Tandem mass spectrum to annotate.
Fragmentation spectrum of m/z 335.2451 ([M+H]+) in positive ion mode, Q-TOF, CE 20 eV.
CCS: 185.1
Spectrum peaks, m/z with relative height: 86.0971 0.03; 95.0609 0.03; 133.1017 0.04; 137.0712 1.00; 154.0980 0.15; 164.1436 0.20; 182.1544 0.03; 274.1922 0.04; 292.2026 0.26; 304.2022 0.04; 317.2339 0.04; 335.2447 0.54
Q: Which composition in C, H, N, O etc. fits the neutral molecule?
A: C18H30N4O2
Q: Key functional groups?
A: amide, alcohol, tertiary amine, pyrazole
Q: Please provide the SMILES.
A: CC(C)C1N(C)CC12CC(O)C(NC(=O)CCc1ccn(C)n1)C2
